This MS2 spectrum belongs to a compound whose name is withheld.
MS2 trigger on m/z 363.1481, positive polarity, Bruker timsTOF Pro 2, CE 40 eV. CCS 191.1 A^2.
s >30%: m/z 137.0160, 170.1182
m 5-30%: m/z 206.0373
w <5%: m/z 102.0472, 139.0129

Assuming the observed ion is [M+H]+, M is 363.1481 - 1.0073 = 362.1408 Da.
Formula: C19H23ClN2O3, +3.0 ppm, RDBE 9 (one of 97 candidates at 10 ppm).
Assign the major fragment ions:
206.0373 C11H9ClNO+, loss of C8H15NO2
170.1182 C9H16NO2+, loss of C10H8ClNO
ID: c1(C)nc(CN2C(C)CCC(C(=O)O)C2C)oc1-c1ccc(Cl)cc1  FORMULA: C19H23ClN2O3
